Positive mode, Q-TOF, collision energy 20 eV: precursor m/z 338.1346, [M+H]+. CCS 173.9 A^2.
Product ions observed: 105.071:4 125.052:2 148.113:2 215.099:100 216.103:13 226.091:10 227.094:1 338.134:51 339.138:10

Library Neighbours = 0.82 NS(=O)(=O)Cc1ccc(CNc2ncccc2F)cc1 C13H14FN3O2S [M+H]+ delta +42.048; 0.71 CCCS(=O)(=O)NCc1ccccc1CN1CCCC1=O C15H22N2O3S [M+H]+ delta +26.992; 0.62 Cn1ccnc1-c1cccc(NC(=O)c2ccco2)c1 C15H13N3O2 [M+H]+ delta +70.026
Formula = C16H20FN3O2S
Fragments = 226.091 C11H16NO2S+, 215.099 C13H12FN2+
Smiles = CC(C)NS(=O)(=O)Cc1ccc(CNc2ncccc2F)cc1
Name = 1-(4-{[(3-fluoropyridin-2-yl)amino]methyl}phenyl)-N-(propan-2-yl)methanesulfonamide
